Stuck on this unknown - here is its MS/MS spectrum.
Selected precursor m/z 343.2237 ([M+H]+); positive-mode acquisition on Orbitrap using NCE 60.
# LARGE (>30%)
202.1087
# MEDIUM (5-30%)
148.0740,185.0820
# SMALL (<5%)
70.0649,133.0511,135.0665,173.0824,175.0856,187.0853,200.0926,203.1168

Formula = C18H26N6O
Smiles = C1CCCCC1CNC(=O)C1CCCN1c1ncnc2c1ncn2C
